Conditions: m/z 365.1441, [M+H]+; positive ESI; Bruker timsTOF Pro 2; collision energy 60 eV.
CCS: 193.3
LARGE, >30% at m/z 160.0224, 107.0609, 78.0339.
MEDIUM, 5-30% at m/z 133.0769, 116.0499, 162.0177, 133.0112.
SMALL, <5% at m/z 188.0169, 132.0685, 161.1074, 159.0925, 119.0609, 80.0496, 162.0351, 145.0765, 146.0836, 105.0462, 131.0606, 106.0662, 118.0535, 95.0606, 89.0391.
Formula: C20H20N4OS
Smiles: O=C(NC1CCN(c2ccccn2)CC1)c1cnc(-c2ccccc2)s1
